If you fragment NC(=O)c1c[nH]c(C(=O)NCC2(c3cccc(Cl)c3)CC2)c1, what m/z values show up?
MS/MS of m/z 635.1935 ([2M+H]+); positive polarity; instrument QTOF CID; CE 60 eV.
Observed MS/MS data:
strong (>30%): 137.034 165.047 182.073
medium (5-30%): 94.029 111.056 129.070 130.080
weak (<5%): 189.065 318.101
Ion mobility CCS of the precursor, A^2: 240.3
